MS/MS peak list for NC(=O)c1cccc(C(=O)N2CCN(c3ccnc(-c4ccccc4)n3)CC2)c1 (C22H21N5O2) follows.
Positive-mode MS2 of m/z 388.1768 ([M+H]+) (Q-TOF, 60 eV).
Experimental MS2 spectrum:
>30%: [148.040 120.045 92.051]
5-30%: [103.019 217.098 75.024 133.029 198.104]
CCS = 179.2
